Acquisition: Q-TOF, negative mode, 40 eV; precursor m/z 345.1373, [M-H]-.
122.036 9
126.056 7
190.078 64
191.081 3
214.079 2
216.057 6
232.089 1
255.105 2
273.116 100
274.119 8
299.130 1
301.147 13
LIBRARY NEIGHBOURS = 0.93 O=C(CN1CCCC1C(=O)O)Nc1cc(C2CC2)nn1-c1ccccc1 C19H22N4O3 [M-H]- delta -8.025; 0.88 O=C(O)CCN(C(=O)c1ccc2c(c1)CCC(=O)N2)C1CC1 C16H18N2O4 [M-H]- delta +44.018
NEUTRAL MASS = 346.1441
CANDIDATE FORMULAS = C10H25ClFN6O2P (-1.0 ppm), C16H27Cl2F3 (+1.1 ppm), C17H19FN4O3 (+1.3 ppm), C13H24F2O8 (+1.9 ppm); 72 CHNOPSFCl formulas within 10 ppm
FORMULA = C17H19FN4O3
FRAGMENTS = 301.147 C16H18FN4O-, 273.116 C14H14FN4O-, 190.078 C10H9FN3-
NEUTRAL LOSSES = CO2 (carbon dioxide) to 301.147
GROUPS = carboxylic acid, amide, tertiary amine, benzene ring, pyrrolidine, pyrazole, aryl fluoride
SMILES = Cc1cc(NC(=O)CN2CCCC2C(=O)O)n(-c2ccc(F)cc2)n1
